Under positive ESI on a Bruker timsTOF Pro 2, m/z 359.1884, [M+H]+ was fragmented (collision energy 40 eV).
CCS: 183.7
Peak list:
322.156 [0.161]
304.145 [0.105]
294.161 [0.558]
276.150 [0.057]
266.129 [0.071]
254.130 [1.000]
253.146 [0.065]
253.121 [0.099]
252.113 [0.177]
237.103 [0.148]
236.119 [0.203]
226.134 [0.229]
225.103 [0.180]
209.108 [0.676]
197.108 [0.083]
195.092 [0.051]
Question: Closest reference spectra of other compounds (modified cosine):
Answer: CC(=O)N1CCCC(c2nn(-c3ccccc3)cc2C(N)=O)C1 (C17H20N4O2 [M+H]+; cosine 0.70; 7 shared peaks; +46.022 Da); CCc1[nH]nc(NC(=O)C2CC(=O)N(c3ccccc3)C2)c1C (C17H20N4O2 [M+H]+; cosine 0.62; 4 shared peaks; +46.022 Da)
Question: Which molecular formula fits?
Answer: C19H23FN4O2
Question: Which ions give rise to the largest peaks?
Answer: 322.156 C19H20N3O2+; 304.145 C19H18N3O+; 266.129 C16H16N3O+; 253.146 C12H18FN4O+; 252.113 C15H14N3O+; 237.103 C15H13N2O+; 236.119 C12H15FN3O+; 226.134 C14H16N3+
Question: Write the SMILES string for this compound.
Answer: CC(C)(F)C(=O)N1CCCC(c2nn(-c3ccccc3)cc2C(N)=O)C1
